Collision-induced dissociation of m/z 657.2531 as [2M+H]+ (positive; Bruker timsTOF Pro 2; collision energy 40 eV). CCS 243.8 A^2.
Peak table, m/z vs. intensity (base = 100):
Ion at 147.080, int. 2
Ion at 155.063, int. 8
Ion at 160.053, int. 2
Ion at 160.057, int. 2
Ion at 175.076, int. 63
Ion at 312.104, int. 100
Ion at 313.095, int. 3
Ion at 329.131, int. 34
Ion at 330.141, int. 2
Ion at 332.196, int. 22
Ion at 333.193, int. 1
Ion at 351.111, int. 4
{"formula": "C18H17FN2O3", "smiles": "COc1cccc(C2CC2C(=O)Nc2ccc(F)c(C(N)=O)c2)c1"}
